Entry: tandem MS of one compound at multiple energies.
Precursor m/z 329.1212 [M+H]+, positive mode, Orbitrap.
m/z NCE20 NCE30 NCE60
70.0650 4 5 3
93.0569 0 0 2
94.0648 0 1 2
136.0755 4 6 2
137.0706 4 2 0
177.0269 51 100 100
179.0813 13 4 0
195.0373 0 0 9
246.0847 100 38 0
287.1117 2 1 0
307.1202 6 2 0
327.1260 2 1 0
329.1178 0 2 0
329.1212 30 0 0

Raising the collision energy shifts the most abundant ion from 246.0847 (C10H11F3N3O+) to 177.0269 (C6H4F3N2O+).
{"fragments": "246.0847 C10H11F3N3O+; 179.0813 C9H11N2O2+; 177.0269 C6H4F3N2O+", "formula": "C14H15F3N4O2", "smiles": "Cc1cc(C2CCCN2C(=O)c2cc(C(F)(F)F)nn2C)no1", "name": "5-METHYL-3-{1-[1-METHYL-3-(TRIFLUOROMETHYL)-1H-PYRAZOLE-5-CARBONYL]PYRROLIDIN-2-YL}-1,2-OXAZOLE"}
